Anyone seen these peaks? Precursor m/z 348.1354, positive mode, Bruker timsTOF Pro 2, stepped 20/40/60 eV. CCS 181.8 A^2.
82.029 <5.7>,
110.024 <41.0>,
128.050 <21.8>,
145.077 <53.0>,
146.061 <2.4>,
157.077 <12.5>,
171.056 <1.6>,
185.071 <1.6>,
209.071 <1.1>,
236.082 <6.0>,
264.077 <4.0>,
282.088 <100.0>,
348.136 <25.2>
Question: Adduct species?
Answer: [M+H]+
Question: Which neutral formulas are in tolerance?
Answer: C20H17N3O3 (+3.3 ppm), C9H23ClFN7O2S (-7.3 ppm), C17H19ClFN5 (-9.2 ppm); 75 CHNOPSFCl formulas within 10 ppm
Question: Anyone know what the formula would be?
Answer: C20H17N3O3
Question: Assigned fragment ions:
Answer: 282.088 C15H12N3O3+, 145.077 C9H9N2+, 110.024 C5H4NO2+
Question: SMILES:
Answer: O=C(CN1C(=O)C2C3C=CC(C3)C2C1=O)Nc1ccc2ccccc2n1
